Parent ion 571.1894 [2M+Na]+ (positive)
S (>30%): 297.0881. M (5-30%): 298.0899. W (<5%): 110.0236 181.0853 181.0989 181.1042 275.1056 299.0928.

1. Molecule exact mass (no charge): 274.0987
2. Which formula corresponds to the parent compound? C11H18N2O4S
3. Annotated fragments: 297.0881 C11H18N2NaO4S+
4. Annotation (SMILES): C(C)S(=O)(=O)CC(C)N(C)C(=O)c1cc(C)no1
5. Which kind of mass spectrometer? Bruker timsTOF Pro 2
6. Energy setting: stepped 20/40/60 eV
7. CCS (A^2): 219.9
